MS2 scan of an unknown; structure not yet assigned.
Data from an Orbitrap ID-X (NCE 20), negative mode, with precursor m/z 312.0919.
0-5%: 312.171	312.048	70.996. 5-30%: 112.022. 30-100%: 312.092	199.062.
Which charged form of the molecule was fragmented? [M-H]-. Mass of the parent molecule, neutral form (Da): 313.0997. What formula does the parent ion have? C15H14N5OS-. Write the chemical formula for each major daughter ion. 199.062 C10H7N4O-, 112.022 C5H6NS-. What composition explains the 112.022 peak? C5H6NS-. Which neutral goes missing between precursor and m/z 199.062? C5H7NS. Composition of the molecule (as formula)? C15H15N5OS. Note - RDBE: 11. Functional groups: amide, benzene ring, thiazole. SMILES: Cc1nc(-c2cccc(NC(=O)c3sc(C)nc3C)c2)n[nH]1.
